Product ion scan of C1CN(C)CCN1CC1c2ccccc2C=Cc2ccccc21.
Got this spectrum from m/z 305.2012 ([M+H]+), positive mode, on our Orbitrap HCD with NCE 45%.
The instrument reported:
{"ms2": [[205.101, 100, "C16H13+"], [204.093, 12, "C16H12+"], [203.085, 10, "C16H11+"], [190.077, 7, "C15H10+"], [113.107, 6, "C6H13N2+"], [70.065, 4, "C4H8N+"], [305.201, 2, "C21H25N2+"]]}
